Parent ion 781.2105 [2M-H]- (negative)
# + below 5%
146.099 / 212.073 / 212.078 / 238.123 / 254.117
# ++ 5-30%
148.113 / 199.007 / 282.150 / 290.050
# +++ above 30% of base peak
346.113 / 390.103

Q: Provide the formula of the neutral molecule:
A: C19H21NO6S
Q: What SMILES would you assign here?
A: CCCCN(c1ccccc1C(=O)O)S(=O)(=O)c1ccc2c(c1)OCCO2
Q: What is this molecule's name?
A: 2-(N-butyl-2,3-dihydro-1,4-benzodioxine-6-sulfonamido)benzoic acid
Q: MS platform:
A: Bruker timsTOF Pro 2
Q: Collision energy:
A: 20/40/60 eV combined
Q: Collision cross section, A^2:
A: 258.7
